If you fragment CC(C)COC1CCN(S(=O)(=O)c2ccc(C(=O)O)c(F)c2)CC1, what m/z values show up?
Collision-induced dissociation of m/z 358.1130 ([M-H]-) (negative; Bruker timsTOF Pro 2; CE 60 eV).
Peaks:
mass/charge	Abund [%]
64.9700	5
75.0250	29
94.0236	100
94.9984	4
111.0261	4
138.9862	17
138.9896	3
157.9816	5
157.9851	9
174.0004	5
294.1241	3
Ion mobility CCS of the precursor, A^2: 187.8
